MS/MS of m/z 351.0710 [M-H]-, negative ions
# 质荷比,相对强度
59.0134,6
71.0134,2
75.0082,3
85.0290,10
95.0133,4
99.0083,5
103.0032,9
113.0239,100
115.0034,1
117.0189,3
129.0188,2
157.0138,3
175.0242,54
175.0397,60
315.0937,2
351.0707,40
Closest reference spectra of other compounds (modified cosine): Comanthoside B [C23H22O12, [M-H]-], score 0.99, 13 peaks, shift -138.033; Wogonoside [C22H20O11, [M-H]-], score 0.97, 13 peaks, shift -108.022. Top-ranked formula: C16H16O9. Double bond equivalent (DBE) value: 9. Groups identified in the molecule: carboxylic acid, alcohol, glycoside, benzene ring. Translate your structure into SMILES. Cc1cc(=O)oc2cc(OC3OC(C(=O)O)C(O)C(O)C3O)ccc12. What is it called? 4-Methylumbelliferylglucuronide. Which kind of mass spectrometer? Orbitrap ID-X. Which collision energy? NCE 15%.
